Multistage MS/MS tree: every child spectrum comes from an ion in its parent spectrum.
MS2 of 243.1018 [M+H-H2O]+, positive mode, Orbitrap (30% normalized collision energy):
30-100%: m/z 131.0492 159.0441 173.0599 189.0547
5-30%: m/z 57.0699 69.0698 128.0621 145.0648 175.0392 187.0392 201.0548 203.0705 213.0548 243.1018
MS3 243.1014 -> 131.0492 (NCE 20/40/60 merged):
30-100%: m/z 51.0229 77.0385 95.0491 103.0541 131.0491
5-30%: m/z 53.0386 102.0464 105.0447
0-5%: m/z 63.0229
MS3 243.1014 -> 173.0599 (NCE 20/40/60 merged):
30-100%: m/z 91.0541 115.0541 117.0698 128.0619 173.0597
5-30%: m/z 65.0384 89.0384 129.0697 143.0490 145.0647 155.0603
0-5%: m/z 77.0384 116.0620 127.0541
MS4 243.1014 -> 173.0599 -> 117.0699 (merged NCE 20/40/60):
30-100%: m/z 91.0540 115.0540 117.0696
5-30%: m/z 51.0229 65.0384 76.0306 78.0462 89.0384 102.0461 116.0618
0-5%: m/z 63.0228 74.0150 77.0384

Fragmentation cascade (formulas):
C15H15O3+ -(C6H8O2)-> C9H7O+
C15H15O3+ -(C4H6O)-> C11H9O2+ -(C2O2)-> C9H9+
{"formula": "C15H16O4", "name": "Micromarin F", "smiles": "c1cc2ccc(=O)oc2c(CC=C(C)CO)c1OC"}
